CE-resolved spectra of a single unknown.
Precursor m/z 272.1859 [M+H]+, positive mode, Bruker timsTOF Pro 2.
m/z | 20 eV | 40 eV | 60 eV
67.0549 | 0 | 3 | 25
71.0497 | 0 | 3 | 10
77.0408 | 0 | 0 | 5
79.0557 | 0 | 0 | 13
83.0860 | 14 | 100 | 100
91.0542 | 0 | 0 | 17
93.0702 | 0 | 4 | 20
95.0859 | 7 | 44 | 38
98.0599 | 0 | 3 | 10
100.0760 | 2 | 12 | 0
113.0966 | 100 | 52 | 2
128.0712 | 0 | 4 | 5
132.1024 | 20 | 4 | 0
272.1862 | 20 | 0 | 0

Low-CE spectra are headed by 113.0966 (C7H13O+); high-CE spectra are headed by 83.0860 (C6H11+).
Formula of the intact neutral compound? C14H25NO4. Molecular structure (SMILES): COCC1COCCN1C(=O)C1OCCC1C(C)C.
